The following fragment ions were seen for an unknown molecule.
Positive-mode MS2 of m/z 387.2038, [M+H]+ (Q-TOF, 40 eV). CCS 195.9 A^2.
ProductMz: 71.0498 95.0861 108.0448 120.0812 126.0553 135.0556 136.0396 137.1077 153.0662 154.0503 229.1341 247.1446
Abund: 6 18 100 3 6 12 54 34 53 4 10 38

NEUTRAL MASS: 386.1954
FRAGMENTS: 247.1446 C14H19N2O2+; 229.1341 C14H17N2O+; 153.0662 C7H9N2O2+; 137.1077 C8H13N2+; 136.0396 C7H6NO2+; 135.0556 C7H7N2O+; 108.0448 C6H6NO+; 95.0861 C7H11+
FORMULA: C20H26N4O4
RDBE: 10
SMILES: COc1ccnc(C(=O)NC2(c3noc(C4CCCO4)n3)CCCCCC2)c1
